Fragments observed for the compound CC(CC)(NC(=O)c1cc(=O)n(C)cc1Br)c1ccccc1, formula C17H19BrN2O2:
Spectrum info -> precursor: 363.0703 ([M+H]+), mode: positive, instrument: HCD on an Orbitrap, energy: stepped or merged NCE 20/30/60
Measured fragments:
m/z (Th)	intensity
80.0494	0.06
81.0572	0.12
91.0541	0.06
108.0443	0.02
109.0521	0.13
133.1011	0.02
172.9471	0.03
173.9550	0.02
187.9705	0.42
202.9814	0.02
203.9655	0.03
230.9764	1.00
363.0701	0.19
